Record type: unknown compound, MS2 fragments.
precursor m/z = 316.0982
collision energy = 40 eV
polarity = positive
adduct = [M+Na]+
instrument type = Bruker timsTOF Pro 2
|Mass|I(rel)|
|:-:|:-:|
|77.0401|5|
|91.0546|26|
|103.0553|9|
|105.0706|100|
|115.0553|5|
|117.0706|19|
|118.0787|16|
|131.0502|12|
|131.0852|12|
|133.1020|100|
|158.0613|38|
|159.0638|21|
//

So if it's [M+Na]+, the molecule itself is 316.0982 - 22.9892 = 293.1090 Da.
formula_candidates=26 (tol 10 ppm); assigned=C15H19NO3S; error=+1.4 ppm; rdbe=7
Major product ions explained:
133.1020 C10H13+, loss of C5H6NNaO3S
131.0852 C10H11+, loss of C5H8NNaO3S
118.0787 C9H10+, loss of C6H9NNaO3S
117.0706 C9H9+, loss of C6H10NNaO3S
105.0706 C8H9+, loss of C7H10NNaO3S
103.0553 C8H7+, loss of C7H12NNaO3S
91.0546 C7H7+, loss of C8H12NNaO3S; benzyl/tropylium
77.0401 C6H5+, loss of C9H14NNaO3S; phenyl
For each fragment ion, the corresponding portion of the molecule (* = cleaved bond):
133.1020 *Cc1ccc(C(C)C)cc1
131.0852 *Cc1ccc(C(C)C)cc1
118.0787 *c1ccc(C(C)C)cc1
117.0706 *c1ccc(C(C)C)cc1
The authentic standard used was 5-methyl-3-({[4-(propan-2-yl)phenyl]methanesulfonyl}methyl)-1,2-oxazole, C15H19NO3S, SMILES c1(C)cc(CS(=O)(=O)Cc2ccc(C(C)C)cc2)no1.
